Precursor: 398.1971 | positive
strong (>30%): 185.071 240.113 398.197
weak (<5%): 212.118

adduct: [M+H]+
candidate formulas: C18H30F3NO3S (-0.1 ppm), C10H26F3N7O6 (+0.4 ppm), C16H27N7O3S (+0.5 ppm), C24H23N5O (-1.1 ppm); 34 CHNOPSFCl formulas within 5 ppm
formula: C24H23N5O
smiles: Cc1c(C(=O)N2CCC(c3ccc4cccnc4n3)CC2)cnn1-c1ccccc1
name: 2-[1-(5-methyl-1-phenyl-1H-pyrazole-4-carbonyl)piperidin-4-yl]-1,8-naphthyridine
instrument: Orbitrap ID-X
collision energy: NCE 20
